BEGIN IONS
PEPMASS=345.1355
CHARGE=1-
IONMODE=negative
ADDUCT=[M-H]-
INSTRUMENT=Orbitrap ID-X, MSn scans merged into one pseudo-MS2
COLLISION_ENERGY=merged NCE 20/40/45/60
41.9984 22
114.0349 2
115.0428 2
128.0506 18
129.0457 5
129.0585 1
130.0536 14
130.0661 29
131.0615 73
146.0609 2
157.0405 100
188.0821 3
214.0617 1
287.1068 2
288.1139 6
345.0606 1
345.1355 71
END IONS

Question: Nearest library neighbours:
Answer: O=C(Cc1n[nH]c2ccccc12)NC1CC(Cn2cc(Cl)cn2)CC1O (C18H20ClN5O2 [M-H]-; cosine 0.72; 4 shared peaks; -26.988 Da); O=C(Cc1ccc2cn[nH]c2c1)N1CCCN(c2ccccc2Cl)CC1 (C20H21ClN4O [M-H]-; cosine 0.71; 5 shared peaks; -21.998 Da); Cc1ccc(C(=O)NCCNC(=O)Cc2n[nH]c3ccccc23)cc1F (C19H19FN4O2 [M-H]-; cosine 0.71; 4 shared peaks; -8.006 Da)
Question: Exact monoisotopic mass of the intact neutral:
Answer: 346.1430
Question: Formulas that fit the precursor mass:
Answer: C20H18N4O2 (-0.6 ppm), C15H21F3N4S (-3.3 ppm), C14H29Cl2FN2S (+4.4 ppm); 37 CHNOPSFCl formulas within 5 ppm
Question: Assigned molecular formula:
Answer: C20H18N4O2
Question: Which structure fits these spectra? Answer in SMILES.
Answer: CNC(=O)c1cc2cc(NC(=O)Cc3c[nH]c4ccccc34)ccc2[nH]1
